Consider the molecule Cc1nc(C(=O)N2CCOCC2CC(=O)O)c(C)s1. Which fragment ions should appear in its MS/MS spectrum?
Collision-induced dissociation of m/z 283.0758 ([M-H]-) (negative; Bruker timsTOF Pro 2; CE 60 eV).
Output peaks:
70.9959 (49) | 78.0350 (11) (C5H4N-) | 96.9985 (15) | 105.0450 (4) | 112.0225 (100) (C5H6NS-)
Collision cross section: 165.7
